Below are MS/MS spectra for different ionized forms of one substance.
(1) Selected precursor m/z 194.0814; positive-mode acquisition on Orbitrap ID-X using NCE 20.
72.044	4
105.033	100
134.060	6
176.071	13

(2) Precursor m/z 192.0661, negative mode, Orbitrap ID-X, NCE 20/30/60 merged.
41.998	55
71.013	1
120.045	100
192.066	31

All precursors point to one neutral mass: 193.0741 from 194.0814 as [M+H]+, 193.0734 from 192.0661 as [M-H]-.
- Which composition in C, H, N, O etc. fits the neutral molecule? C10H11NO3
- What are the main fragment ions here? from the [M+H]+ precursor, 176.071 C10H10NO2+; 134.060 C8H8NO+; 105.033 C7H5O+; 72.044 C3H6NO+
- Top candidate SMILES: O=C(O)CCNC(=O)c1ccccc1
- Compound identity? Betamipron
